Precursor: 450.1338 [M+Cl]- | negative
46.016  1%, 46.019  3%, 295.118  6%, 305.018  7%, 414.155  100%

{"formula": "C23H21N5O3", "precursor_ion": "C23H21ClN5O3-", "fragments": "414.155 C23H20N5O3-", "rdbe": "16", "name": "3-{[(4-ETHOXYPHENYL)CARBAMOYL]METHYL}-N-PHENYL-[1,2,4]TRIAZOLO[4,3-A]PYRIDINE-6-CARBOXAMIDE", "smiles": "CCOc1ccc(NC(=O)Cc2nnc3ccc(C(=O)Nc4ccccc4)cn23)cc1", "instrument": "Orbitrap ID-X", "collision_energy": "NCE 20"}
